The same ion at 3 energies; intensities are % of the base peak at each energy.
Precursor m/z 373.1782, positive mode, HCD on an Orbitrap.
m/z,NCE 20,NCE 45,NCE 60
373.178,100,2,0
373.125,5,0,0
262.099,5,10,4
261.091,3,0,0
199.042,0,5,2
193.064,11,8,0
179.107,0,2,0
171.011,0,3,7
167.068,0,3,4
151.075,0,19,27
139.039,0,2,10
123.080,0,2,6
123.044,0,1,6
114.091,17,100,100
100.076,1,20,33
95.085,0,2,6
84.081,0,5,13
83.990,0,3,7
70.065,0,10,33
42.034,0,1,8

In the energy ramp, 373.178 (C17H29N2O5S+) starts as the base peak and 114.091 (C6H12NO+) ends as it.
1. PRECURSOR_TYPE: [M+H]+
2. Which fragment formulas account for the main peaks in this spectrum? 193.064 C6H13N2O3S+, 151.075 C9H11O2+, 114.091 C6H12NO+, 100.076 C5H10NO+, 84.081 C5H10N+, 70.065 C4H8N+
3. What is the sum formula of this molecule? C17H28N2O5S
4. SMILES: CCOc1cc(S(=O)(=O)NCCN2CCOCC2)c(OCC)cc1C
